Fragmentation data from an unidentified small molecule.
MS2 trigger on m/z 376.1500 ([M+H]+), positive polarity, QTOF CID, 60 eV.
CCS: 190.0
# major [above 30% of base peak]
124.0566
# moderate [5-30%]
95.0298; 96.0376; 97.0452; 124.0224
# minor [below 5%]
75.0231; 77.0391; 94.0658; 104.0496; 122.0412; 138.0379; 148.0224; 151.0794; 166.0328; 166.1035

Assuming [M+H]+, subtracting the adduct gives 376.1500 - 1.0073 = 375.1427 Da for the neutral.
Mass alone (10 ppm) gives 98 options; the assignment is C19H22FN3O2S, error +2.8 ppm, RDBE 10.
Proposed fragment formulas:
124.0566 C7H7FN+, loss of C12H16N2O2S
97.0452 C6H6F+, loss of C13H17N3O2S
96.0376 C6H5F+, loss of C13H18N3O2S
95.0298 C6H4F+, loss of C13H19N3O2S
Structural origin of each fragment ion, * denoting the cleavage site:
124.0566 *CN(*)c1ccc(F)cc1
97.0452 *c1ccc(F)cc1
96.0376 *c1ccc(F)cc1
95.0298 *c1ccc(F)cc1
Answer: 2-[(2-{2-[(4-fluorophenyl)(propan-2-yl)amino]acetamido}phenyl)sulfanyl]acetamide; C19H22FN3O2S; O=C(CN(c1ccc(F)cc1)C(C)C)Nc1ccccc1SCC(N)=O
